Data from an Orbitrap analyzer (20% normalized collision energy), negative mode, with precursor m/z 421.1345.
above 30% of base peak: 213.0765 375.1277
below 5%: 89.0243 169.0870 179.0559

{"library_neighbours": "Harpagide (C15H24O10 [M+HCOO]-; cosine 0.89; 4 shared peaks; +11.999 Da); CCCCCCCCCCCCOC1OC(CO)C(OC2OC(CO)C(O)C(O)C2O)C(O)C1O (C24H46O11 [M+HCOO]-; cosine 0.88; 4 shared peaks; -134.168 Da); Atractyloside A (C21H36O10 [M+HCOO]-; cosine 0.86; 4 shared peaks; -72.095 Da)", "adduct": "[M+HCOO]-", "neutral_mass": "376.1369", "candidate_formulas": "C16H24O10 (-1.7 ppm), C16H15F3N8 (-2.3 ppm), C13H24F3N2O5P (-3.2 ppm), C9H20F3N8O3P (+4.0 ppm), C17H28O5S2 (-4.0 ppm); 58 CHNOPSFCl formulas within 5 ppm", "formula": "C16H24O10", "precursor_ion": "C17H25O12-", "class": "Lipids and lipid-like molecules > Prenol lipids > Terpene glycosides", "np_class": "Terpenoids > Monoterpenoids", "smiles": "CC1C(O)CC2C(C(=O)O)=COC(OC3OC(CO)C(O)C(O)C3O)C21", "name": "Loganic acid", "reported_from": "Strychnos lucida, Strychnos nux-vomica, Strychnos axillaris and 62 more"}
